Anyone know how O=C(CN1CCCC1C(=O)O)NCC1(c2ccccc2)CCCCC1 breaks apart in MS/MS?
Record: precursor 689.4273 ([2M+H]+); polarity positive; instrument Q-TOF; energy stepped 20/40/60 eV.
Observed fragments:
128.0718 (29)[C6H10NO2+] 173.1309 (4)[C13H17+] 190.1583 (2)[C13H20N+] 299.2125 (51)[C19H27N2O+] 345.2187 (100)[C20H29N2O3+]
